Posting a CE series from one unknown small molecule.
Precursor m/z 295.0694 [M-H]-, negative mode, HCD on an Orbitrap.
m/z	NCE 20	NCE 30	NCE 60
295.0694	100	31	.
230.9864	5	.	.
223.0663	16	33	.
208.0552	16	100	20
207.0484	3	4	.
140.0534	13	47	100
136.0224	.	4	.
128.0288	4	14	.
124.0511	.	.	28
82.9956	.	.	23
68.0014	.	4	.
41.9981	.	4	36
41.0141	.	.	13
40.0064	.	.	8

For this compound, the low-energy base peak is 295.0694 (C12H15N4OS2-) and the high-energy base peak is 140.0534 (C7H10NS-).
FRAGMENTS: 140.0534 C7H10NS-; 128.0288 C4H6N3S-; 82.9956 C4H3S-; 41.9981 CNO-; 41.0141 CHN2-
FORMULA: C12H16N4OS2
SMILES: s1cccc1C(C)N(C)C(=O)Nc1nnc(CC)s1
